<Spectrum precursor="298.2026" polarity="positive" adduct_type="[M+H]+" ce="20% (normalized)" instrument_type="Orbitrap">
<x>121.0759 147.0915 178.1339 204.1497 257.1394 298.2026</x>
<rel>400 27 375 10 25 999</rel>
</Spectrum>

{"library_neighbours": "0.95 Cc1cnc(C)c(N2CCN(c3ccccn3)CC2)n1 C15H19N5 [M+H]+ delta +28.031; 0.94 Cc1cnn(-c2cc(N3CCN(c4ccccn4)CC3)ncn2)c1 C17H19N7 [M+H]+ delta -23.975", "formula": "C17H23N5", "rdbe": "9", "groups": "pyridine, piperazine, pyrimidine", "smiles": "CCc1cc(CC)nc(N2CCN(c3ccccn3)CC2)n1"}
